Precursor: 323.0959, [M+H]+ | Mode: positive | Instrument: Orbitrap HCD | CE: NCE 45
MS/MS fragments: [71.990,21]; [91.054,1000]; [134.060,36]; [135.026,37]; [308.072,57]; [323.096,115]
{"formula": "C17H14N4OS", "precursor_ion": "C17H15N4OS+", "fragments": "308.072 C16H12N4OS+, 91.054 C7H7+", "diagnostic_ions": "91.054 = benzyl/tropylium", "smiles": "COc1ccccc1-c1nnc2sc(Cc3ccccc3)nn12"}
